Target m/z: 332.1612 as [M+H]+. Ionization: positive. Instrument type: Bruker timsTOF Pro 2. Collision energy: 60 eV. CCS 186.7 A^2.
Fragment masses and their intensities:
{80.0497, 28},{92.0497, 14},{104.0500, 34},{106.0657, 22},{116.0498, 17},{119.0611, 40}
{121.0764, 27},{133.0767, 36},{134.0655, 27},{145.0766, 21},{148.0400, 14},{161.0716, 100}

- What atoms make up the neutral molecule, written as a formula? C17H21N3O4
- Detected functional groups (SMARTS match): amide, lactam, pyridine, morpholine, pyrrolidine
- Any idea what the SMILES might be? C1(C(=O)N2CCC3(COC3)C2)OCC(=O)N(C)C1c1cccnc1
- Name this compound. rac-(5R,6S)-4-methyl-6-{2-oxa-6-azaspiro[3.4]octane-6-carbonyl}-5-(pyridin-3-yl)morpholin-3-one
